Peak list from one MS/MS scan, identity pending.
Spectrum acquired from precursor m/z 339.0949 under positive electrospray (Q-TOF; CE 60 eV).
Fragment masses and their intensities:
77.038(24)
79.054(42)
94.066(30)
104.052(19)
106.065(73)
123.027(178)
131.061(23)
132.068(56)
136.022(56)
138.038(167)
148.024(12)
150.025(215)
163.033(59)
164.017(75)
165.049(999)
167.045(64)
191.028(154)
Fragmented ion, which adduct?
[M+H]+
Give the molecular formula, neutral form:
C14H18N4O2S2
Which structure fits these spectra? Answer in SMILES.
CSCCC(NC(N)=O)C(=O)Nc1nc2c(C)cccc2s1
